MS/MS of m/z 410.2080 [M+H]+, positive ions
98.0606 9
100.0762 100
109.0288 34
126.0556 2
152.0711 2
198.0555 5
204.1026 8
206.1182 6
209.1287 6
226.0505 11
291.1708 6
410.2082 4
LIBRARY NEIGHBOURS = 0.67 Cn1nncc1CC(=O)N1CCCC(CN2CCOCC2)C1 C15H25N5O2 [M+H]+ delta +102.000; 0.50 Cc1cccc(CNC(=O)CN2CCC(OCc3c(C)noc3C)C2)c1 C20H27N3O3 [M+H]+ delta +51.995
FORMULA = C23H27N3O4
SMILES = c1cc(C#N)cc(OCc2ccoc2C(=O)N2CCCC(CN3CCOCC3)C2)c1
INSTRUMENT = Bruker timsTOF Pro 2
COLLISION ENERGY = 40 eV
CCS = 191.2
